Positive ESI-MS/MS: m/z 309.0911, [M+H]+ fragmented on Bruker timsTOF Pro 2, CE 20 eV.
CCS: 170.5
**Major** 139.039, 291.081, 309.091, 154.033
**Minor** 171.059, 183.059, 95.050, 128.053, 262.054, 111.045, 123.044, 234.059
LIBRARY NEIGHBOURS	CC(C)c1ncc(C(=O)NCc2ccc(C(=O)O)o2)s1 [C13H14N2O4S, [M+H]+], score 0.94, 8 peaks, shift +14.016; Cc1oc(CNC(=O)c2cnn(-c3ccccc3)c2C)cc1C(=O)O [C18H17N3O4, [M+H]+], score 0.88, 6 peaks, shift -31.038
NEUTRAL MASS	308.0831
CANDIDATE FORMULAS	C9H19F2O7P (+0.6 ppm), C7H13F5N6S (-1.4 ppm), C12H10F2N6O2 (+1.6 ppm), C14H16N2O4S (+2.4 ppm), C7H16F3N4O4P (-7.5 ppm); 62 CHNOPSFCl formulas within 10 ppm
FORMULA	C14H16N2O4S
PRECURSOR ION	C14H17N2O4S+
FRAGMENTS	291.081 C14H15N2O3S+, 183.059 C8H11N2OS+, 171.059 C7H11N2OS+, 154.033 C7H8NOS+, 139.039 C7H7O3+, 128.053 C6H10NS+, 95.050 C6H7O+
SMILES	CCc1nc(C)c(C(=O)NCc2cc(C)c(C(=O)O)o2)s1
